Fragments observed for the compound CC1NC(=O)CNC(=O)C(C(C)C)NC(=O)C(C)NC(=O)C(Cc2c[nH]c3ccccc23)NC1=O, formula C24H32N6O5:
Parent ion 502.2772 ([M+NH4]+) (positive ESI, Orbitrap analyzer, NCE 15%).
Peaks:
up to 5%: 258.123 440.228. 5 to 30%: 299.172 386.183 457.256 [C23H33N6O4+]. over 30%: 485.251 [C24H33N6O5+].
